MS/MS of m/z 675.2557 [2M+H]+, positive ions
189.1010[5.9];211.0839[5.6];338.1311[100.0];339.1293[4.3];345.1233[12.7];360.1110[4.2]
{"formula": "C16H17F2N3O3", "precursor_ion": "C32H35F4N6O6+", "fragments": "338.1311 C16H18F2N3O3+", "instrument": "Bruker timsTOF Pro 2", "collision_energy": "40 eV", "ccs": "262.8"}
